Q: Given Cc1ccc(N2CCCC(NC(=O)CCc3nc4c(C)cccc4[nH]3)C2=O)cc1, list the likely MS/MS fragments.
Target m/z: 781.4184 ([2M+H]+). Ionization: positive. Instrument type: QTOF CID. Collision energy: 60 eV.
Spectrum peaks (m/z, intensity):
90.046 3 C7H6+
159.092 3 C10H11N2+
160.113 25 C11H14N+
187.087 100 C11H11N2O+
187.127 3
188.084 3
205.133 69 C12H17N2O+
206.128 4
391.215 84 C23H27N4O2+
